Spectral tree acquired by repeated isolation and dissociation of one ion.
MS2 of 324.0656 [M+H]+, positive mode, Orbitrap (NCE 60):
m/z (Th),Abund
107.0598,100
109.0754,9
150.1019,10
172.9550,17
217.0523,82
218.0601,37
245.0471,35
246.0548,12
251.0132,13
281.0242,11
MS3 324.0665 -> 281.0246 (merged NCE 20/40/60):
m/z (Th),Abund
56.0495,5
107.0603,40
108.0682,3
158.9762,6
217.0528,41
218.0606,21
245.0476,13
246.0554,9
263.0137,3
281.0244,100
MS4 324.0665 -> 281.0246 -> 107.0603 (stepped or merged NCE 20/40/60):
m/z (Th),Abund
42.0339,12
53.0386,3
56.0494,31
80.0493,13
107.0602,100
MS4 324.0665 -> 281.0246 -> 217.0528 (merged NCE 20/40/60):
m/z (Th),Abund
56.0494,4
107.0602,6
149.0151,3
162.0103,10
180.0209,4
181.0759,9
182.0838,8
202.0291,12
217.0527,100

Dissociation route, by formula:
C15H16Cl2N3O+ -(C2H5N)-> C13H11Cl2N2O+ -(C7H4Cl2O)-> C6H7N2+
C15H16Cl2N3O+ -(C2H5N)-> C13H11Cl2N2O+ -(CHClO)-> C12H10ClN2+
1. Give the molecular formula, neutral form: C15H15Cl2N3O
2. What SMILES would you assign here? c1cc(Cl)cc(Cl)c1C(=O)C(=CN(C)C)c1ncc(C)[nH]1
